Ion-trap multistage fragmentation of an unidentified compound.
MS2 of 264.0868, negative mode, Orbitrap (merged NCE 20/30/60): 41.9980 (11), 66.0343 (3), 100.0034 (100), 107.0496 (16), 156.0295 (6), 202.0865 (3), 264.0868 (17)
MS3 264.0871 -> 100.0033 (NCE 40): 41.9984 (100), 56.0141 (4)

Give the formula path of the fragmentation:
C13H14NO5- -(C10H12O2)-> C3H2NO3-
Q: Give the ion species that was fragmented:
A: [M-H]-
Q: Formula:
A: C13H15NO5
Q: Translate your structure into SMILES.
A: O=C(O)C1C(O)CCN1C(=O)OCc1ccccc1
